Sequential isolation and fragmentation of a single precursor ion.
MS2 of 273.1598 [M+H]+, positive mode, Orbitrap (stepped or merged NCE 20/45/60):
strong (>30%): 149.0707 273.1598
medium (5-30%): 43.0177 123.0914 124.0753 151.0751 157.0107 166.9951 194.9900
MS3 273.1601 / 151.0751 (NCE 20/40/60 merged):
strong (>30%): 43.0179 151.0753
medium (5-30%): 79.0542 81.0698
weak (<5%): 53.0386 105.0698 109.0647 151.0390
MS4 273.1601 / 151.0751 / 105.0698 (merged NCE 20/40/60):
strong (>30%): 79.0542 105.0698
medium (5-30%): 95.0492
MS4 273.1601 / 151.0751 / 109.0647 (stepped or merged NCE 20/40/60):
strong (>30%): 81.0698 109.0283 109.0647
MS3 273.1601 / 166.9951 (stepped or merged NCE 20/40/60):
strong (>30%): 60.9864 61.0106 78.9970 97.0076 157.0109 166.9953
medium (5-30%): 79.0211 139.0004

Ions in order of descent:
C16H21N2O2+, minus C7H10N2 gives C9H11O2+, minus CH2O2 gives C8H9+
C16H21N2O2+, minus C7H10N2 gives C9H11O2+, minus C2H2O gives C7H9O+
FORMULA: C16H20N2O2
SMILES: Cc1ccc(NC(=O)c2cc(C(C)C)oc2C)c(C)n1
